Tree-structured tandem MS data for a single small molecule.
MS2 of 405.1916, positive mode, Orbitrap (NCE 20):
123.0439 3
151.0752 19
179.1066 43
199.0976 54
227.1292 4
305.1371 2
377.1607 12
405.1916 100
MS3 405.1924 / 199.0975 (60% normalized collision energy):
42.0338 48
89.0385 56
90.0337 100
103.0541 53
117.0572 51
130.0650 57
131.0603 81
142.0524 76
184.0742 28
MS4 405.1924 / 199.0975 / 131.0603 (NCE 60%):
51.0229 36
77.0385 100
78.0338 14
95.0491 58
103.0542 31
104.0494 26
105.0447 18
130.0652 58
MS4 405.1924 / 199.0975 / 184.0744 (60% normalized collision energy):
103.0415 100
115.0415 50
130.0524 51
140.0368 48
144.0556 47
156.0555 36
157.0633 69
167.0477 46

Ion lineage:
C23H25N4O3+, minus C12H14O3 gives C11H11N4+, minus C3H4N2 gives C8H7N2+
C23H25N4O3+, minus C12H14O3 gives C11H11N4+, minus CH3 gives C10H8N4+
Adduct: [M+H]+
Formula: C23H24N4O3
Smiles: CCOc1ccc(Cc2nc(-c3cccc(-c4ccnn4C)c3)no2)cc1OCC
Name: 5-[(3,4-DIETHOXYPHENYL)METHYL]-3-[3-(1-METHYL-1H-PYRAZOL-5-YL)PHENYL]-1,2,4-OXADIAZOLE
